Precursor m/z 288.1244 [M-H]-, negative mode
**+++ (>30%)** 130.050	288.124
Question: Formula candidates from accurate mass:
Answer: C8H21ClFN5O3 (-0.1 ppm), C7H21FN5O4P (+0.5 ppm), C16H19NO4 (+0.9 ppm), C13H20FNO5 (-3.0 ppm), C17H20FNS (+5.6 ppm); 21 CHNOPSFCl formulas within 10 ppm
Question: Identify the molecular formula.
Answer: C16H19NO4
Question: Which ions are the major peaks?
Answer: 130.050 C5H8NO3-
Question: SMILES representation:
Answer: O=C(O)C1CN(C(=O)C2CCCc3ccccc32)CCO1
Question: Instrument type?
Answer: Bruker timsTOF Pro 2
Question: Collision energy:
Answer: 20/40/60 eV combined
Question: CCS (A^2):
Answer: 169.9
